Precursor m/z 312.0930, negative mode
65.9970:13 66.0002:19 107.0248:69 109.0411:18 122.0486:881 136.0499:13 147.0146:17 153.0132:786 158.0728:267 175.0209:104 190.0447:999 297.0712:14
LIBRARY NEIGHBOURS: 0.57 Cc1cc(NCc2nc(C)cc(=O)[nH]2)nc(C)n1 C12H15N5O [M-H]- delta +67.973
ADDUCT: [M-H]-
NEUTRAL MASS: 313.0997
FORMULA: C15H15N5OS
FRAGMENTS: 190.0447 C9H8N3S-, 158.0728 C9H8N3-, 153.0132 C6H5N2OS-, 107.0248 C5H3N2O-
SMILES: Cc1cc(O)nc(CSc2nnc(-c3ccccc3)n2C)n1
NAME: 6-methyl-2-{[(4-methyl-5-phenyl-4H-1,2,4-triazol-3-yl)sulfanyl]methyl}pyrimidin-4-ol
INSTRUMENT: Bruker timsTOF Pro 2
COLLISION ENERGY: 40 eV
CCS: 171.9
